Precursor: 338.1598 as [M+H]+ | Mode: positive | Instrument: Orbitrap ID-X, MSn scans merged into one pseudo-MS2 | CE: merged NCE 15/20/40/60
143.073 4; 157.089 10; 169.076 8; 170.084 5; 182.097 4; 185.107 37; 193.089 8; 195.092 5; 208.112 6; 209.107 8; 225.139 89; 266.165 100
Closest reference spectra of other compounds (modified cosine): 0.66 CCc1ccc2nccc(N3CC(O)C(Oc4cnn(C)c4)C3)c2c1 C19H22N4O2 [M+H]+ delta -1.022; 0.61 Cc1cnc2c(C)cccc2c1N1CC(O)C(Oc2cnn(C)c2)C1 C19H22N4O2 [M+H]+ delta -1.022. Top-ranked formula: C18H19N5O2. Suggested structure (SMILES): CCc1cc(N2CCC(n3cc(C(=O)O)nn3)C2)c2ccccc2n1.
